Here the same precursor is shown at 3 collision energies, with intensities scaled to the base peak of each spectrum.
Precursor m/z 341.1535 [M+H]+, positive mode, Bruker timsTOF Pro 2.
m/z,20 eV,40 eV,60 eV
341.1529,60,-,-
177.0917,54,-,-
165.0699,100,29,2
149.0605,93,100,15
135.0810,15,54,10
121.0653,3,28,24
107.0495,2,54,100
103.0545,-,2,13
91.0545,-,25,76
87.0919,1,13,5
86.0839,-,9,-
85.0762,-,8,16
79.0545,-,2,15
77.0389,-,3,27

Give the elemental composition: C16H24N2O4S
Structure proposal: CCOc1ccccc1CCC(=O)N1CCN(S(C)(=O)=O)CC1
Which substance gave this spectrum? 3-(2-ethoxyphenyl)-1-(4-methanesulfonylpiperazin-1-yl)propan-1-one
